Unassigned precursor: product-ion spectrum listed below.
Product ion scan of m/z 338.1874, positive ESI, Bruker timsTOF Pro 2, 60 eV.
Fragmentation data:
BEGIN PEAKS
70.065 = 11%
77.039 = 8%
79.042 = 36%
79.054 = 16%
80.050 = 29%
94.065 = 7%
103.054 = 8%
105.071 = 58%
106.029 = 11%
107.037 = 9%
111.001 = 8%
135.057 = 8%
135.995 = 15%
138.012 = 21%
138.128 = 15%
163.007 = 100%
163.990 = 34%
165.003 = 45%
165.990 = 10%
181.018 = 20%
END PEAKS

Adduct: [M+H]+
Formula: C20H23N3O2
Groups: amide; benzene ring; pyridine
Smiles: CC(C(=O)N1CCCN(C(=O)c2ccncc2)CC1)c1ccccc1
Name: 2-phenyl-1-[4-(pyridine-4-carbonyl)-1,4-diazepan-1-yl]propan-1-one
